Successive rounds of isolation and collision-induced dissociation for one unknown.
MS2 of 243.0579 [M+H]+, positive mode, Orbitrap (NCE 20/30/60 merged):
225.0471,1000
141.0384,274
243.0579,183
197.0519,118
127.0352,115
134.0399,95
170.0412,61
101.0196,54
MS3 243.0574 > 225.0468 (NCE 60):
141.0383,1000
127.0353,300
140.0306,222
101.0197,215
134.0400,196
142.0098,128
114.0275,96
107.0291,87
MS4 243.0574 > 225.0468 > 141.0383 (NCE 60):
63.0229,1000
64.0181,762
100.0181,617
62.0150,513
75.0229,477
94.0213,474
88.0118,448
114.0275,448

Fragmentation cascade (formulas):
C10H9F2N2O3+ -(H2O)-> C10H7F2N2O2+ -(C3H2NO2)-> C7H5F2N+
Elemental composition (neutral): C10H8F2N2O3. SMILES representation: O=C(O)c1cc(N2CCNC2=O)c(F)cc1F. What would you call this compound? 2,4-difluoro-5-(2-oxoimidazolidin-1-yl)benzoic acid.
